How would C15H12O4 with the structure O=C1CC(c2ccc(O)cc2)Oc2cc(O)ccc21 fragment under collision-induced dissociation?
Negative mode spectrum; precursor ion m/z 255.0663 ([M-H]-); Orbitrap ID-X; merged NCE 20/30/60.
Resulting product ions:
41.0029:3|91.0185:27|119.0499:100|135.0085:42|153.0191:24|255.0654:46
